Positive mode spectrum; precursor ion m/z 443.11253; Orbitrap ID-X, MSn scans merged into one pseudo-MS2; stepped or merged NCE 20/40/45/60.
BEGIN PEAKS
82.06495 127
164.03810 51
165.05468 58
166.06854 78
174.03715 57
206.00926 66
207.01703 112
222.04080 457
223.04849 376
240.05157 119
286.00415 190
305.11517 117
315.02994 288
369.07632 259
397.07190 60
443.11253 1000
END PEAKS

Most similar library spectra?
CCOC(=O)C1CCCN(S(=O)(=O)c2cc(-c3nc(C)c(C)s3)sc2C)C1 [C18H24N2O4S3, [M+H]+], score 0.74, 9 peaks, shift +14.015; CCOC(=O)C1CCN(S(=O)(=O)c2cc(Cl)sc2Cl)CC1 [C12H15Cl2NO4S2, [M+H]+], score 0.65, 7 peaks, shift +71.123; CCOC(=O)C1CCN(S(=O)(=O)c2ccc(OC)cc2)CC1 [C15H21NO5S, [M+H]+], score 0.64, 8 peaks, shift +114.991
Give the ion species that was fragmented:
[M+H]+
What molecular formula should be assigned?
C19H26N2O4S3
Label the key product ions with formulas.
369.07632 C16H21N2O2S3+, 315.02994 C12H15N2O2S3+, 223.04849 C11H13NS2+, 222.04080 C11H12NS2+, 82.06495 C5H8N+
Resolved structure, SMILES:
CCOC(=O)C1CCN(S(=O)(=O)c2cc(-c3nc(C(C)(C)C)cs3)cs2)CC1
Name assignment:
ETHYL 1-{[4-(4-TERT-BUTYL-1,3-THIAZOL-2-YL)THIOPHEN-2-YL]SULFONYL}PIPERIDINE-4-CARBOXYLATE
